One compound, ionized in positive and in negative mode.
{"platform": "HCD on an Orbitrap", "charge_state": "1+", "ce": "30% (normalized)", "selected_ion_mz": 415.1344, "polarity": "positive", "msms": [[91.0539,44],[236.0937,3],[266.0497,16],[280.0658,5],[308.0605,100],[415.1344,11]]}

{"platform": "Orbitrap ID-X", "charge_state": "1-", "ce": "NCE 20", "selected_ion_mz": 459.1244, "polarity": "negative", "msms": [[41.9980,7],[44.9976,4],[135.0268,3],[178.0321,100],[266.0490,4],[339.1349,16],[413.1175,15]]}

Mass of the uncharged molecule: 414.1271 from 415.1344 as [M+H]+, 414.1262 from 459.1244 as [M+HCOO]-.
Molecular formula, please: C22H18N6OS
Main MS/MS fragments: from the [M+HCOO]- precursor, 413.1175 C22H17N6OS-, 41.9980 CNO-
Best-matching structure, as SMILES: n12ccn3c(SCC(=O)NCc4ccccc4)nnc3c1cc(-c1ccccc1)n2
Chemical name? N-BENZYL-2-[(9-PHENYLPYRAZOLO[1,5-A][1,2,4]TRIAZOLO[3,4-C]PYRAZIN-3-YL)SULFANYL]ACETAMIDE
